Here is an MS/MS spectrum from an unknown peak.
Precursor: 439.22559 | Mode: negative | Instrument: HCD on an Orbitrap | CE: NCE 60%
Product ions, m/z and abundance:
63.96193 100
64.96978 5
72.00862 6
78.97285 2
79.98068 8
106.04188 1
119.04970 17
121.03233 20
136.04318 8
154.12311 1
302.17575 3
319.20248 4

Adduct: [M-H]-
Neutral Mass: 440.2345
Formula: C22H36N2O5S
Name: tirofiban
Smiles: CCCCS(=O)(=O)NC(Cc1ccc(OCCCCC2CCNCC2)cc1)C(=O)O
